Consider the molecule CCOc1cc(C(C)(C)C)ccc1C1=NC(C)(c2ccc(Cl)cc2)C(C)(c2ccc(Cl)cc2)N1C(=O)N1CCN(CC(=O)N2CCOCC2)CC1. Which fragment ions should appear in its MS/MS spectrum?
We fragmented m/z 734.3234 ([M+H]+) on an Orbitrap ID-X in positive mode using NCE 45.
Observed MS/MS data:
# above 30% of base peak
125.0711 240.1348
# 5-30%
70.0288 100.0758 127.0868 153.0661 198.1242 212.1399
# below 5%
97.0761 114.0915
